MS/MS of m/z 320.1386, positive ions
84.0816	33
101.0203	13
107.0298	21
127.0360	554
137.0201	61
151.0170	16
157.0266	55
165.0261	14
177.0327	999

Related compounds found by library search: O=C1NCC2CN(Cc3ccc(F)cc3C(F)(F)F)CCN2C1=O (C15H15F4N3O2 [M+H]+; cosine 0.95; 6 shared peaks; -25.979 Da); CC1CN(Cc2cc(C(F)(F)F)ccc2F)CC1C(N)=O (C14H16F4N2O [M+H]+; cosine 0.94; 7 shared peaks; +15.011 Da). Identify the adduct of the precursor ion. [M+H]+. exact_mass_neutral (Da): 319.1308. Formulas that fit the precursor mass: C14H17F4N3O (+1.7 ppm), C12H22F4NO2P (-3.5 ppm), C17H22NO3P (-7.5 ppm), C9H24ClFN5O2P (-8.4 ppm), C14H23ClFN3S (+8.8 ppm); 41 CHNOPSFCl formulas within 10 ppm. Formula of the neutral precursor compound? C14H17F4N3O. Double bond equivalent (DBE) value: 6. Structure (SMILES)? NC(=O)N1CCC(NCc2ccc(F)c(C(F)(F)F)c2)CC1. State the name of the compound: 4-({[4-fluoro-3-(trifluoromethyl)phenyl]methyl}amino)piperidine-1-carboxamide. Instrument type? Bruker timsTOF Pro 2. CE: 60 eV. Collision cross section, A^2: 170.6.
